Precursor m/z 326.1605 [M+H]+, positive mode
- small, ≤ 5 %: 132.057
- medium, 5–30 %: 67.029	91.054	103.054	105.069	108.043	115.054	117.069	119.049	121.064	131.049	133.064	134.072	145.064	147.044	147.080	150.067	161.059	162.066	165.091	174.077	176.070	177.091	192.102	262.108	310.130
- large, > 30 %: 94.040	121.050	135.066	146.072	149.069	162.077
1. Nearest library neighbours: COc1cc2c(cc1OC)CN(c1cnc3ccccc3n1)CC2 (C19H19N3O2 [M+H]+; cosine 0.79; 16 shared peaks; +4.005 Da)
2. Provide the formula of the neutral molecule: C17H19N5O2
3. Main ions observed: 162.077 C7H8N5+, 135.066 C6H7N4+, 121.050 C5H5N4+
4. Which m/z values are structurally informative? 121.064 = methoxybenzyl
5. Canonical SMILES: COc1cc2c(cc1OC)CN(c1nccn3c(C)nnc13)CC2
6. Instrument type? Orbitrap ID-X
7. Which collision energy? NCE 60%
